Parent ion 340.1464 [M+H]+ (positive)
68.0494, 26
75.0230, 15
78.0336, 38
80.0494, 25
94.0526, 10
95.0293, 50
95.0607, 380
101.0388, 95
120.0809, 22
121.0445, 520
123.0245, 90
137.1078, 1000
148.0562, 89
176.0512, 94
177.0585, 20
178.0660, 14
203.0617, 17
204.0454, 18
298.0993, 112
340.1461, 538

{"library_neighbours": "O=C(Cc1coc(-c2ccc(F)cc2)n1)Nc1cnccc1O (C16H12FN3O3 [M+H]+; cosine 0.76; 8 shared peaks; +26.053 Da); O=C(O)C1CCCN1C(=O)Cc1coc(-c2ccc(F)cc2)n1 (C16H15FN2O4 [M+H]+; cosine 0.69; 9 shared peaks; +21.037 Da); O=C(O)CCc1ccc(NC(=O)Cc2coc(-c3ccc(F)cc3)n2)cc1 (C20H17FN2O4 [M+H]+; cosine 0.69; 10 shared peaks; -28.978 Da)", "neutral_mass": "339.1383", "formula": "C19H18FN3O2", "precursor_ion": "C19H19FN3O2+", "neutral_losses": "C3H6 (propene) to 298.0993", "smiles": "CC(C)N(C(=O)Cc1coc(-c2ccc(F)cc2)n1)c1cccnc1", "name": "2-[2-(4-fluorophenyl)-1,3-oxazol-4-yl]-N-(propan-2-yl)-N-(pyridin-3-yl)acetamide", "instrument": "Bruker timsTOF Pro 2", "collision_energy": "stepped 20/40/60 eV", "ccs": "183.4"}
